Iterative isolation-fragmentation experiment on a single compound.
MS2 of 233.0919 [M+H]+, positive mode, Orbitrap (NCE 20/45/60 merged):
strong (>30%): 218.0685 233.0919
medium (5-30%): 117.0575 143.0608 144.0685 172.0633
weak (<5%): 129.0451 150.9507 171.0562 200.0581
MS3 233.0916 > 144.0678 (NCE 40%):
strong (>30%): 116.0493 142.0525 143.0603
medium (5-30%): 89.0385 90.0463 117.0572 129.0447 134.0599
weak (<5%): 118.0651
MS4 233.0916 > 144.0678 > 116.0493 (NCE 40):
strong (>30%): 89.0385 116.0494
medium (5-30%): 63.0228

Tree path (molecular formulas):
C12H13N2O3+ -(C3H5O3)-> C9H8N2+ -(CH2N)-> C8H6N+
{"formula": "C12H12N2O3", "smiles": "O=C(O)c1ccc2c(c1)NC(=O)C1CCCN21"}
